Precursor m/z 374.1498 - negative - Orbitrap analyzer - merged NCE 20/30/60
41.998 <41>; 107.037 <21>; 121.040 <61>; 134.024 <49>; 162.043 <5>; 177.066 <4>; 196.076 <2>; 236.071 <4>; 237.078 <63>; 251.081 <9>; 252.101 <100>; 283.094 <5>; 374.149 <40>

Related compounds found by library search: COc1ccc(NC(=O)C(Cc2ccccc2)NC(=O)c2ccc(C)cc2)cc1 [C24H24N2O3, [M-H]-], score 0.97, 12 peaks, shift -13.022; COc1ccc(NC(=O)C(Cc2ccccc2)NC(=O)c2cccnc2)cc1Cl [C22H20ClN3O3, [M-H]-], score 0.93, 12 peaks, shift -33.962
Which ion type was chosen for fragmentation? [M-H]-
Candidate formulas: C17H21F4N3O2 (+0.2 ppm), C14H25N5O5S (-1.5 ppm), C20H23F2N3S (-2.7 ppm), C22H21N3O3 (-3.2 ppm), C13H23FN7O3P (-3.5 ppm); 42 CHNOPSFCl formulas within 5 ppm
MolecularFormula: C22H21N3O3
Structure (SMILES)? COc1ccc(NC(=O)C(Cc2ccccc2)NC(=O)c2cccnc2)cc1
